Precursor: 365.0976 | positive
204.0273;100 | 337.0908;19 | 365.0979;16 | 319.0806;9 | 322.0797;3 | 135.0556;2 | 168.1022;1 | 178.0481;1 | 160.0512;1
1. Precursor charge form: [M+H]+
2. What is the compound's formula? C15H11F3N6O2
3. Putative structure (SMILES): O=C(Nc1cccc(-n2cnnn2)c1)c1cccnc1OCC(F)(F)F
4. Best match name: N-[3-(1H-1,2,3,4-tetrazol-1-yl)phenyl]-2-(2,2,2-trifluoroethoxy)pyridine-3-carboxamide
5. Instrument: Bruker timsTOF Pro 2
6. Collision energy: 20 eV
7. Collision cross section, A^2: 185.7
